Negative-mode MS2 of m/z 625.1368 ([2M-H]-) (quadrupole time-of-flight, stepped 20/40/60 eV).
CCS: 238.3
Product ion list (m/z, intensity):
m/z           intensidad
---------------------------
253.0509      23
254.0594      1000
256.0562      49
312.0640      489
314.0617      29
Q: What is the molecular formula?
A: C14H16ClNO5
Q: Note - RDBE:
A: 7
Q: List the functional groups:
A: carboxylic acid, amide, benzene ring, aryl chloride
Q: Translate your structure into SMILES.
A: O=C(O)COc1ccc(NC(=O)CC2CCOC2)cc1Cl
